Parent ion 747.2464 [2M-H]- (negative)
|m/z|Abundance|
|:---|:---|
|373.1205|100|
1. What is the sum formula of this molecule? C19H19FN2O5
2. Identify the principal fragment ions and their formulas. 373.1205 C19H18FN2O5-
3. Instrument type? Bruker timsTOF Pro 2
4. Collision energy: 20 eV
5. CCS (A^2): 273.3
